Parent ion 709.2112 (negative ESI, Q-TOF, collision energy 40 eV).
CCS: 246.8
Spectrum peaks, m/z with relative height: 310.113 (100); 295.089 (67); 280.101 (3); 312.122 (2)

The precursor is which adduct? [2M-H]-. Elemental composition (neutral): C16H21NO6S. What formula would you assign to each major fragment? 310.113 C15H20NO4S-. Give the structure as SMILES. COc1ccc(S(=O)(=O)N2CCOC3CCCC32)cc1CC(=O)O.
